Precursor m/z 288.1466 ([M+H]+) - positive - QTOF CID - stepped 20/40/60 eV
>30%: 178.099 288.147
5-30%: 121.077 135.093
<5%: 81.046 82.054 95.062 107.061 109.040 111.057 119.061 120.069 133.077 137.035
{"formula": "C14H17N5O2", "smiles": "COc1ccc(C(=O)NCC2CCc3nccn3C2)nn1"}
